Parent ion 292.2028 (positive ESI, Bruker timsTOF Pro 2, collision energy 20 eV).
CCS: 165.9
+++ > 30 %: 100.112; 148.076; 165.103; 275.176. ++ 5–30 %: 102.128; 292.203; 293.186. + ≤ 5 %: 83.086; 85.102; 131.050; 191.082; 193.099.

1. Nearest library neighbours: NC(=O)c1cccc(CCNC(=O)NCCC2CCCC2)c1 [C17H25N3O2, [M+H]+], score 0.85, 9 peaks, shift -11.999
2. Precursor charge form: [M+H]+
3. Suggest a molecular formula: C16H25N3O2
4. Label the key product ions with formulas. 275.176 C16H23N2O2+, 165.103 C9H13N2O+, 148.076 C9H10NO+, 102.128 C6H16N+, 100.112 C6H14N+
5. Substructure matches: amide; urea; benzene ring
6. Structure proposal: CCC(CC)CNC(=O)NCCc1cccc(C(N)=O)c1
